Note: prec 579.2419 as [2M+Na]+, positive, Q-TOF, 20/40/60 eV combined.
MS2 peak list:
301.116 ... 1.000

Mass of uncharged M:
278.1267
Formula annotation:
C14H18N2O4
SMILES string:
OC(=O)C1CCCN(C(=O)c2ccc(OCC)nc2)C1
